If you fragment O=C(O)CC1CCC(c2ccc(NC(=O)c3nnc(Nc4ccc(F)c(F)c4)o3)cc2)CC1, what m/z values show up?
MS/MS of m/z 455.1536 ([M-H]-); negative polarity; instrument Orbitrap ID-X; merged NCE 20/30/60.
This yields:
> 455.1521 24
> 196.0324 24
> 153.0267 100
> 133.0206 5
> 113.0142 4
